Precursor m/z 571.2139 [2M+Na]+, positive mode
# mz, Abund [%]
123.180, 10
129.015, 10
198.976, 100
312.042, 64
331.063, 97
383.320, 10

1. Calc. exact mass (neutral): 274.1118
2. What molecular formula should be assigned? C15H15FN2O2
3. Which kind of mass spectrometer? Bruker timsTOF Pro 2
4. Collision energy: 60 eV
5. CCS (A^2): 226.8
